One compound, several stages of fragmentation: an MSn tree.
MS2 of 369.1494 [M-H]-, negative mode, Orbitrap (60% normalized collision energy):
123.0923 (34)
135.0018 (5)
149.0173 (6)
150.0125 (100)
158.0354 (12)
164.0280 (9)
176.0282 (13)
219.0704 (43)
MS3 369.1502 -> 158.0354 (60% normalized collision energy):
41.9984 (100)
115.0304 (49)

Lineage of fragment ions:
C18H21N6OS- -(C10H17N3S)-> C8H4N3O-
1. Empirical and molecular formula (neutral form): C18H22N6OS
2. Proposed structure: CC(C)(C)c1[nH]ncc1C(=O)N1CCN(c2ncnc3sccc23)CC1
